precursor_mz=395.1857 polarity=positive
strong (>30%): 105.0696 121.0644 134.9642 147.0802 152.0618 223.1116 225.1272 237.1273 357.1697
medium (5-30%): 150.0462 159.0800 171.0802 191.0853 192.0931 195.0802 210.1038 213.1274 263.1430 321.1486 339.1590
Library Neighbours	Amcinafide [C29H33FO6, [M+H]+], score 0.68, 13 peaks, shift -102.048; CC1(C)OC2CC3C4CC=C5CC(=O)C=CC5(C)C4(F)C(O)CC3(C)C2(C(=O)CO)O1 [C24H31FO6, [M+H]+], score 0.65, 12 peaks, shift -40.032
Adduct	[M+H]+
Formula	C21H27FO6
Fragments	357.1697 C21H25O5+; 237.1273 C17H17O+; 225.1272 C16H17O+; 223.1116 C16H15O+; 152.0618 C12H8+; 147.0802 C10H11O+; 121.0644 C8H9O+; 105.0696 C8H9+
Class	Steroids and steroid derivatives / Hydroxysteroids
Name	triamcinolone
Smiles	CC12C=CC(=O)C=C1CCC1C3CC(O)C(O)(C(=O)CO)C3(C)CC(O)C12F
Instrument	Orbitrap ID-X, MSn scans merged into one pseudo-MS2
Collision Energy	stepped or merged NCE 20/30/40/60
